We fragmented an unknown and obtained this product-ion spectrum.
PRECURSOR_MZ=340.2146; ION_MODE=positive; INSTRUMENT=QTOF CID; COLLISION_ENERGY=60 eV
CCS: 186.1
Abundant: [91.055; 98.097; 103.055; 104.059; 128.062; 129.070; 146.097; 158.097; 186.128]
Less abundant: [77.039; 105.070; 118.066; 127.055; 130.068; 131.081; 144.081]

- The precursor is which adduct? [M+H]+
- Monoisotopic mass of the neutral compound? 339.2059
- Parent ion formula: C19H26N5O+
- Major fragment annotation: 129.070 C10H9+, 128.062 C10H8+, 103.055 C8H7+, 98.097 C6H12N+, 91.055 C7H7+
- Fragment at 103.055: C8H7+
- From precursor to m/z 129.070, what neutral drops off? C9H17N5O
- Which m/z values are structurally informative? 91.055 = benzyl/tropylium, 77.039 = phenyl
- What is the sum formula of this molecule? C19H25N5O
- Unsaturation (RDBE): 10
- Functional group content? amide; tertiary amine; benzene ring; piperidine
- Structure, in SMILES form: O=C(NC1CC1)C(c1ccccc1)N1CCC(Cn2ccnn2)CC1
